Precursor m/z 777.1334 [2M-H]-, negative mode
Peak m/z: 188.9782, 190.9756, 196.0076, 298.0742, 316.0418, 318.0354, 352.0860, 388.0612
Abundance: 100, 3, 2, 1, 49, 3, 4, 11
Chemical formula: C16H20ClNO6S
Substructures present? carboxylic acid, amide, sulfone, benzene ring, aryl chloride
Structure, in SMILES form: CS(=O)(=O)c1ccc(Cl)c(C(=O)N(CCC(=O)O)C2CCOCC2)c1
Instrument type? Bruker timsTOF Pro 2
Energy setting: 60 eV
CCS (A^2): 259.3
